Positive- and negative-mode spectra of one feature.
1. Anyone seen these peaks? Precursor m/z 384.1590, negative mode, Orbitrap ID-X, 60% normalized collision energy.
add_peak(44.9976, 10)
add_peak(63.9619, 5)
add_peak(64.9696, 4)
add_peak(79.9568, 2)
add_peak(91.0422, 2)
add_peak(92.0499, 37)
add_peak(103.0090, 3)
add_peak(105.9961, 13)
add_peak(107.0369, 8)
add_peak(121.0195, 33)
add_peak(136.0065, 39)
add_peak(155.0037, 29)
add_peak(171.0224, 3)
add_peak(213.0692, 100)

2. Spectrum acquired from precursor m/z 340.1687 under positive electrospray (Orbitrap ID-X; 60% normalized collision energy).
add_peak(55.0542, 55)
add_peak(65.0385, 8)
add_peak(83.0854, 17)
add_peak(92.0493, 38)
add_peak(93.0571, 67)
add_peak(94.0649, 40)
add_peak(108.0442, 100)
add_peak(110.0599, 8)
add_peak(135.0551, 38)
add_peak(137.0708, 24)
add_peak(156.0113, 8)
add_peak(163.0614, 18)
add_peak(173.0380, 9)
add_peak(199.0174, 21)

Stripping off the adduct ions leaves 339.1608 from 384.1590 as [M+HCOO]-; 339.1614 from 340.1687 as [M+H]+.
What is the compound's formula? C16H25N3O3S. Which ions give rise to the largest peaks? from the [M+HCOO]- precursor, 213.0692 C9H13N2O2S-, 155.0037 C6H5NO2S-, 121.0195 C3H7NO2S-, 105.9961 C2H4NO2S-, 92.0499 C6H6N-. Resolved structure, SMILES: CC(C)NS(=O)(=O)c1ccc(NC(=O)NC2CCCCC2)cc1.
